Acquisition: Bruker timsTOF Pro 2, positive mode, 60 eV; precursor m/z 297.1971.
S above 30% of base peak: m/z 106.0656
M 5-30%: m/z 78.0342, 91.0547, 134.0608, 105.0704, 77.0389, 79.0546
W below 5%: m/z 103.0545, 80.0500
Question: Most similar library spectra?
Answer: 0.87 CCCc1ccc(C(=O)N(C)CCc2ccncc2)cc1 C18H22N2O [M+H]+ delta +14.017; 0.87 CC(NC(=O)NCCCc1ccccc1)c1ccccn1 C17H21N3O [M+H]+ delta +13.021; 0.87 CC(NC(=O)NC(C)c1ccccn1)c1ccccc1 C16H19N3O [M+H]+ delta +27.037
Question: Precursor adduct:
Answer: [M+H]+
Question: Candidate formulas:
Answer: C17H29O2P (-2.3 ppm), C19H24N2O (+3.2 ppm), C9H22F2N8O (+4.6 ppm), C14H30FO3P (-6.2 ppm); 14 CHNOPSFCl formulas within 10 ppm
Question: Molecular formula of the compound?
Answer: C19H24N2O
Question: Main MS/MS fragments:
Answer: 106.0656 C7H8N+; 91.0547 C7H7+; 78.0342 C5H4N+
Question: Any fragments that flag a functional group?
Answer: 77.0389 = phenyl
Question: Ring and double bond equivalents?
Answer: 9
Question: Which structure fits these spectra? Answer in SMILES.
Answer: CC(NC(=O)CCc1ccccn1)C(C)(C)c1ccccc1
